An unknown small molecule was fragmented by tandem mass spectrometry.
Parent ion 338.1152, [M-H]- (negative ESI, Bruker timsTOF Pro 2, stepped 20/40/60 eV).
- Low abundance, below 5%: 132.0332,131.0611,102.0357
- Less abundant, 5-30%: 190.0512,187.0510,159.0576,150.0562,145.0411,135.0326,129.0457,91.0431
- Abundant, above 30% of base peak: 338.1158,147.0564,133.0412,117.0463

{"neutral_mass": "339.1219", "precursor_ion": "C18H16N3O4-", "fragments": "147.0564 C8H7N2O-, 133.0412 C7H5N2O-, 117.0463 C7H5N2-", "formula": "C18H17N3O4", "rdbe": "12", "groups": "ester, amide, lactam, methoxy, aniline nitrogen, benzene ring", "smiles": "COC(=O)c1cccc(NCC(=O)N2CC(=O)Nc3ccccc32)c1"}
